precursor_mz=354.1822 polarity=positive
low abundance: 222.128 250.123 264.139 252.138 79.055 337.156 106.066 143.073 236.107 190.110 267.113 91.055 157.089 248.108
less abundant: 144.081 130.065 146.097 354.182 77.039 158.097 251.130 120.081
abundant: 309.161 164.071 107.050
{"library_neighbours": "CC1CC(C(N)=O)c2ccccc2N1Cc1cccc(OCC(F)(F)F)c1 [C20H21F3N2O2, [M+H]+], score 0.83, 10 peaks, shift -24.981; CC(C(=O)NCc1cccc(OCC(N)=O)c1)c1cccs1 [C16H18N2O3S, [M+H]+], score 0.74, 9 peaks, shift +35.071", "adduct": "[M+H]+", "candidate_formulas": "C11H25FN7O3P (+2.5 ppm), C20H23N3O3 (+2.8 ppm), C8H23F4N9S (+4.5 ppm), C12H27N5O5S (+4.6 ppm), C15H29FNO5P (-5.1 ppm); 45 CHNOPSFCl formulas within 10 ppm", "formula": "C20H23N3O3", "precursor_ion": "C20H24N3O3+", "neutral_losses": "CH3NO (formamide (or NH3 + CO)) to 309.161", "diagnostic_ions": "77.039 = phenyl", "smiles": "CC1CC(C(N)=O)c2ccccc2N1Cc1cccc(OCC(N)=O)c1", "name": "1-{[3-(carbamoylmethoxy)phenyl]methyl}-2-methyl-1,2,3,4-tetrahydroquinoline-4-carboxamide", "instrument": "Bruker timsTOF Pro 2", "collision_energy": "20/40/60 eV combined", "ccs": "178.1"}
